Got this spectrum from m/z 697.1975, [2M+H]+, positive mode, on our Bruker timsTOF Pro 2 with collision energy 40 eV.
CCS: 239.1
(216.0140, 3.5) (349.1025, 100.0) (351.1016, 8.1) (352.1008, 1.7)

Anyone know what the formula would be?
C17H17FN2O3S
